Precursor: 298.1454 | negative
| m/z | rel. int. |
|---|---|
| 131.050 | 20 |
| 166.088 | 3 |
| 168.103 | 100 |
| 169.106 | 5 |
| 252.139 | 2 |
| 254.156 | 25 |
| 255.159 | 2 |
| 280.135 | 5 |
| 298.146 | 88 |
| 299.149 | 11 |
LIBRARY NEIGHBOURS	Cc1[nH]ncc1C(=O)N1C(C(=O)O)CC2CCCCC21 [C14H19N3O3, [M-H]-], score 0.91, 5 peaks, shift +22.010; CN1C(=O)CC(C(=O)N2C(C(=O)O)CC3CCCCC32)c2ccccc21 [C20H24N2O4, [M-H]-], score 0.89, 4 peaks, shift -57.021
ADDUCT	[M-H]-
CANDIDATE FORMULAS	C11H27ClN3O2P (-0.9 ppm), C18H21NO3 (+1.8 ppm), C16H23F2NS (+2.5 ppm), C12H23F2NO5 (-5.9 ppm), C13H27F2NS2 (-8.8 ppm); 26 CHNOPSFCl formulas within 10 ppm
FORMULA	C18H21NO3
SMILES	O=C(O)C1CC2CCCCC2N1C(=O)C1Cc2ccccc21
NAME	1-{bicyclo[4.2.0]octa-1,3,5-triene-7-carbonyl}-octahydro-1H-indole-2-carboxylic acid
INSTRUMENT	Bruker timsTOF Pro 2
COLLISION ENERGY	20 eV
CCS	176.4
